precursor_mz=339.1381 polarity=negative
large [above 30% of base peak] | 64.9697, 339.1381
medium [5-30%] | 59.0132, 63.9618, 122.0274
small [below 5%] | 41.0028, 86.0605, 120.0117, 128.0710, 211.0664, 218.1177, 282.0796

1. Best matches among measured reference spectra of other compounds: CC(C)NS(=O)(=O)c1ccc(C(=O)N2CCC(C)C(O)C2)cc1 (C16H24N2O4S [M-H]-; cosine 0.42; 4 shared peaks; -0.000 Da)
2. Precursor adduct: [M-H]-
3. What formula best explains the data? C16H24N2O4S
4. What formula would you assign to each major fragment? 282.0796 C13H16NO4S-; 218.1177 C13H16NO2-; 122.0274 C3H8NO2S-; 64.9697 HO2S-; 63.9618 O2S-
5. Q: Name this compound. 4-(3-Morpholin-4-yl-3-oxo-propyl)-N-propyl-benzenesulfonamide
6. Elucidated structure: O1CCN(C(=O)CCc2ccc(S(=O)(=O)NCCC)cc2)CC1
7. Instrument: Orbitrap ID-X
8. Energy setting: NCE 20/60 merged
